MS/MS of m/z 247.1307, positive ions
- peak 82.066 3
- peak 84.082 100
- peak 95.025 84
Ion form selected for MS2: [M+H]+
What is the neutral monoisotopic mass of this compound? 246.1229
Write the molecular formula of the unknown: C11H14N6O
What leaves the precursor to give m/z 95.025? C7H12N4
Rings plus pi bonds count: 8
2D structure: O=C(c1cn[nH]c1)N1CCCC(n2ccnn2)C1
MS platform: Bruker timsTOF Pro 2
Energy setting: 40 eV
Collision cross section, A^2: 153.5
